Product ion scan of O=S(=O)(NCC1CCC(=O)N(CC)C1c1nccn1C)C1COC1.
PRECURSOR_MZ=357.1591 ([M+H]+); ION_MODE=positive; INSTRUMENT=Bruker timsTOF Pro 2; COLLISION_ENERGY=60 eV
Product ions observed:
moz <- c(82.066, 83.061, 95.062, 110.061, 110.097, 118.053, 120.069, 121.077, 126.092, 132.069, 133.077, 135.093, 138.092, 147.092, 162.104, 163.092)
abundance <- c(23, 40, 21, 14, 45, 11, 16, 57, 32, 9, 100, 46, 58, 42, 34, 19)
ion <- c("C5H8N+", "C4H7N2+", NA, "C6H8NO+", "C7H12N+", "C7H6N2+", "C7H8N2+", "C7H9N2+", "C7H12NO+", "C8H8N2+", "C8H9N2+", "C8H11N2+", "C8H12NO+", "C9H11N2+", "C9H12N3+", "C6H15N2OS+")
